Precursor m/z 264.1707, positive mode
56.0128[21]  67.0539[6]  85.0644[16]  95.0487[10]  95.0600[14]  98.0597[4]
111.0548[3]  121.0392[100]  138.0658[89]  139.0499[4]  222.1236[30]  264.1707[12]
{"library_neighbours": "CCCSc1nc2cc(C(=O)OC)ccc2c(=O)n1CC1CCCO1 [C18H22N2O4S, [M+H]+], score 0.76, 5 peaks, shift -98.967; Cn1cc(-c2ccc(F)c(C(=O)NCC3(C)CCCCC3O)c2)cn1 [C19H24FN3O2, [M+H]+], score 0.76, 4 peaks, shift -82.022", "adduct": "[M+H]+", "candidate_formulas": "C14H21N3O2 (+0.2 ppm), C7H21N9S (-2.4 ppm), C9H22ClN7 (+3.4 ppm), C11H22FN3O3 (-4.2 ppm)", "formula": "C14H21N3O2", "fragments": "222.1236 C11H16N3O2+; 138.0658 C6H8N3O+; 121.0392 C6H5N2O+", "neutral_losses": "C3H6 (propene) to 222.1236", "smiles": "CC(C)Nc1ccc(C(=O)NC2(C)CCOC2)cn1", "instrument": "Orbitrap ID-X", "collision_energy": "NCE 45"}
